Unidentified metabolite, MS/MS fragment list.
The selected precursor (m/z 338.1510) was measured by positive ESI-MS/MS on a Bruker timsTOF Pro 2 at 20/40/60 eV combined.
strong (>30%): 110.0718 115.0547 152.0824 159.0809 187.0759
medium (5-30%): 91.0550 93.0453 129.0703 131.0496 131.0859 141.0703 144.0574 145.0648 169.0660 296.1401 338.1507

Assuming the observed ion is [M+H]+, M is 338.1510 - 1.0073 = 337.1437 Da.
My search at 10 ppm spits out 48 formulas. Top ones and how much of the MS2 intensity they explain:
C12H19N9OS +1.2 ppm, 100%
C19H19N3O3 +3.2 ppm, 100%
C14H20ClN7O +5.7 ppm, 100%
Candidate C19H19N3O3 preferred (+3.2 ppm, RDBE 12); candidates such as C12H19N9OS achieve the same coverage only with more heteroatom kinds.
Sub-formulas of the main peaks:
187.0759 C12H11O2+, loss of C7H9N3O
159.0809 C11H11O+, loss of C8H9N3O2
152.0824 C7H10N3O+, loss of C12H10O2
115.0547 C9H7+, loss of C10H13N3O3
110.0718 C5H8N3+, loss of C14H12O3
Pretty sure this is CC(=O)Nc1cccnc1NC(=O)C1CC12CCOc1ccccc12 - formula checks out as C19H19N3O3.
